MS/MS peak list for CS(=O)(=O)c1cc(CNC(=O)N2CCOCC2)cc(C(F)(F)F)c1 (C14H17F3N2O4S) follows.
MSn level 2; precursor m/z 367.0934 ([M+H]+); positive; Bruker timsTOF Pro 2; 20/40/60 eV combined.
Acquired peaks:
Dominant (30-100%): 88.0763
Intermediate (5-30%): 70.0660, 158.0342, 237.0195, 367.0944
Minor (0-5%): 114.0555
